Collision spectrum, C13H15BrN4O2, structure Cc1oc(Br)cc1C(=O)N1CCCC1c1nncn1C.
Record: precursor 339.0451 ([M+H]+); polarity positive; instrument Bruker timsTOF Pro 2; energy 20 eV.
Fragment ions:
>30%: m/z 186.9395 [C6H4BrO2+],255.9972 [C10H11BrNO2+],269.9880,339.0458 [C13H16BrN4O2+]
5-30%: m/z 84.0563 [C3H6N3+]
Ion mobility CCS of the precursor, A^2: 172.1
